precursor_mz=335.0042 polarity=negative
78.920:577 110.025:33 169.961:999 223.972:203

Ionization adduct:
[M-H]-
Which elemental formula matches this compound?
C14H13BrN2O3
Note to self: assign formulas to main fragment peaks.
223.972 C9H7BrNO-; 169.961 C6H5BrN-; 110.025 C5H4NO2-; 78.920 Br-
Which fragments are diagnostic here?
78.920 = bromide
Substructure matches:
amide, benzene ring, furan, aryl bromide
Putative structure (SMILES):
O=C(CCNC(=O)c1ccco1)Nc1cccc(Br)c1
Which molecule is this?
N-(3-bromophenyl)-3-[(furan-2-yl)formamido]propanamide
Instrument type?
Bruker timsTOF Pro 2
CE:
40 eV
CCS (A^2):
168.5
